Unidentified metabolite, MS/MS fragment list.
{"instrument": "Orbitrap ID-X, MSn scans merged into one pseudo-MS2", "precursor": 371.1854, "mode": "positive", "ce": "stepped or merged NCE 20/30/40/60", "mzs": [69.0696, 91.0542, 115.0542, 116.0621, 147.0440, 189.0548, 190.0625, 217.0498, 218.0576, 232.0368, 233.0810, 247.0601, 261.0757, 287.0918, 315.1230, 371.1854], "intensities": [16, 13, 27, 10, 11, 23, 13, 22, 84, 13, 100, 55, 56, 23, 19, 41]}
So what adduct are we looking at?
[M+H]+
Neutral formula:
C22H26O5
Annotation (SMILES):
COC1=C(C)C(=O)c2c(cc(O)c3c2OC(C)C3(C)CCC=C(C)C)C1=O
Which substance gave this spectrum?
Furaquinocin C
